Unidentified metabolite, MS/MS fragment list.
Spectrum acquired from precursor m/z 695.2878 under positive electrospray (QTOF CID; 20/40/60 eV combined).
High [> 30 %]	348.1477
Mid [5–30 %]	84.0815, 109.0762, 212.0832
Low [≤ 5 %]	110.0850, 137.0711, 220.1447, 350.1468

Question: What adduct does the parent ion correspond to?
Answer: [2M+H]+
Question: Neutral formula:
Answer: C18H22ClN3O2
Question: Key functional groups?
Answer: amide; benzene ring; piperidine; pyrazole; aryl chloride
Question: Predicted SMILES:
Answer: Cc1n[nH]c(C)c1CC(=O)N1CCCC(Oc2ccccc2Cl)C1
